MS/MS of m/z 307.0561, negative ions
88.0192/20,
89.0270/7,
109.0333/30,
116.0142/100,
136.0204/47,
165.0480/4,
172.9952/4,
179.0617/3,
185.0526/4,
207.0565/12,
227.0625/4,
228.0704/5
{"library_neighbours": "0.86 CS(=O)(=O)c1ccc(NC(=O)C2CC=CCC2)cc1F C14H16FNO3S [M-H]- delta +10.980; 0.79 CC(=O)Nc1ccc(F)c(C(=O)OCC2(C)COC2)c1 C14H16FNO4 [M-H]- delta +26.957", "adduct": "[M-H]-", "formula": "C14H13FN2O3S", "smiles": "Cc1ncccc1C(=O)Nc1ccc(S(C)(=O)=O)c(F)c1", "instrument": "Bruker timsTOF Pro 2", "collision_energy": "60 eV", "ccs": "169.5"}
